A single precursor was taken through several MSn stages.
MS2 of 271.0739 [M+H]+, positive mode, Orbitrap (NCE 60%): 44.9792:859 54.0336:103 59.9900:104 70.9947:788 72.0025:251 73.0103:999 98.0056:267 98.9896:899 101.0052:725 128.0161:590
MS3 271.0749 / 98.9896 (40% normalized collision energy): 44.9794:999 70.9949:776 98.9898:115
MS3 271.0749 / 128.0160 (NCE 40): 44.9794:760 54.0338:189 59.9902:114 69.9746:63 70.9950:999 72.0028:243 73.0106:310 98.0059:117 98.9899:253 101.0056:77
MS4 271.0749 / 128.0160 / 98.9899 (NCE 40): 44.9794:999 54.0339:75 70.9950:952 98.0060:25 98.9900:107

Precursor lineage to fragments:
C11H15N2O4S+, minus C7H12N2O3 gives C4H3OS+
C11H15N2O4S+, minus C6H9NO3 gives C5H6NOS+, minus CH3N gives C4H3OS+
FORMULA: C11H14N2O4S
SMILES: COc1nscc1CN(C)C(=O)C1(C(=O)O)CC1
